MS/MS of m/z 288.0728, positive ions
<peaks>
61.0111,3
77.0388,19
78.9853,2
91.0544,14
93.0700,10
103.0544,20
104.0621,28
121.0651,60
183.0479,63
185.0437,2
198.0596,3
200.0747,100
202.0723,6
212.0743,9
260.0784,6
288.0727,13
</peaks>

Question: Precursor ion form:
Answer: [M+H]+
Question: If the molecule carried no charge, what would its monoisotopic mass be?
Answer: 287.0650
Question: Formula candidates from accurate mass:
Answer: C11H17Cl2F2NO (0.0 ppm), C8H14FNO9 (+0.9 ppm), C12H17NO3S2 (+1.9 ppm), C8H16F2N3O2PS (-4.8 ppm); 35 CHNOPSFCl formulas within 10 ppm
Question: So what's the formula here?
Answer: C12H17NO3S2
Question: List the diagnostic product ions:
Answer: 91.0544 = benzyl/tropylium, 77.0388 = phenyl
Question: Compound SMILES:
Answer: c1cc(CCNC(=O)CSC)ccc1S(C)(=O)=O
Question: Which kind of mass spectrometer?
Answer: Bruker timsTOF Pro 2
Question: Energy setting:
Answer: stepped 20/40/60 eV
Question: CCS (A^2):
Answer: 161.1
